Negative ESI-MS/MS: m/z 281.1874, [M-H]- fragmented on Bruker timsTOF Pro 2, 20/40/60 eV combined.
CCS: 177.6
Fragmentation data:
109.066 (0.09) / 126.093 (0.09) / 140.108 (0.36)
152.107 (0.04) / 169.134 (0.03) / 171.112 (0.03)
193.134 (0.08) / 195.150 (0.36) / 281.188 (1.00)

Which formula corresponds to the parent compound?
C15H26N2O3
Interpreted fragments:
195.150 C11H19N2O-, 140.108 C8H14NO-, 126.093 C7H12NO-
Please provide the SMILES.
OC(=O)CC(C)N1CCN(C(=O)CC2CCCC2)CC1
